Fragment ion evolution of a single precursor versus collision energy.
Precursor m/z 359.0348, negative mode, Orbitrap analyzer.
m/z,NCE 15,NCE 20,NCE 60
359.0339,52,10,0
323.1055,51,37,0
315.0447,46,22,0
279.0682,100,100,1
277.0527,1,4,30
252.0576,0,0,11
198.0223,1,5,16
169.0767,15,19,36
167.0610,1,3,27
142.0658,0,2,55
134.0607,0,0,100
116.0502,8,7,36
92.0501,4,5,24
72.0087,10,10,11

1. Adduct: [M-H]-
2. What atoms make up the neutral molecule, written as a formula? C18H14Cl2N2O2
3. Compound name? GNF-Pf-4188
4. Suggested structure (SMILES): O=C(O)C1Cc2c([nH]c3ccccc23)C(c2ccc(Cl)cc2Cl)N1
